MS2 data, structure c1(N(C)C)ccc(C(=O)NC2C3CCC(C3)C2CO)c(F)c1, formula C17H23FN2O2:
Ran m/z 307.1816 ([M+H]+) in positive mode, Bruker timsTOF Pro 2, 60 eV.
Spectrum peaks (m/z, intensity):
msms = [(166.0666, 100, "C9H9FNO+"), (138.0717, 33, "C8H9FN+"), (137.0636, 5, "C8H8FN+"), (136.0562, 5, "C8H7FN+"), (123.0481, 51, "C7H6FN+"), (122.0404, 13, "C7H5FN+"), (118.0654, 14, "C8H8N+"), (117.0578, 8, "C8H7N+"), (111.0604, 7), (110.0509, 22), (109.0453, 34, "C7H6F+"), (97.0452, 42, "C6H6F+"), (96.0370, 7, "C6H5F+"), (95.0295, 10, "C6H4F+"), (91.0547, 14, "C7H7+"), (83.0297, 4), (79.0547, 6, "C6H7+"), (77.0391, 19, "C6H5+")]
